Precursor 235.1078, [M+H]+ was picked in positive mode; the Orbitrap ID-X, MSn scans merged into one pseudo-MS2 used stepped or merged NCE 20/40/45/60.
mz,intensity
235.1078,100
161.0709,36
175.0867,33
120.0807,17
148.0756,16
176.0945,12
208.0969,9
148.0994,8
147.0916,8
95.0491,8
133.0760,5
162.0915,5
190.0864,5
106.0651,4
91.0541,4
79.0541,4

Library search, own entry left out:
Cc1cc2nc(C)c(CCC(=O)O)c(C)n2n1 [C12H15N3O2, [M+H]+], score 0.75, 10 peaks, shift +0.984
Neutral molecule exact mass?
234.1004
Q: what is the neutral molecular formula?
C12H14N2O3
Which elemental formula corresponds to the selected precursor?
C12H15N2O3+
Main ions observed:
176.0945 C10H12N2O+; 175.0867 C10H11N2O+; 161.0709 C9H9N2O+
Propose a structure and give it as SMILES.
Cc1nc2onc(C)c2c(C)c1CCC(=O)O
